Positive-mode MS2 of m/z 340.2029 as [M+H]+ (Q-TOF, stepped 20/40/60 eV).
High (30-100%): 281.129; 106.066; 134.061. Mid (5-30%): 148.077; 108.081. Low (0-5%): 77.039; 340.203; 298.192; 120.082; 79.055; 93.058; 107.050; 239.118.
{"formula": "C20H25N3O2", "smiles": "CC(=O)Nc1ccc(CNc2ccc(C(=O)NC(C)C)c(C)c2)cc1"}
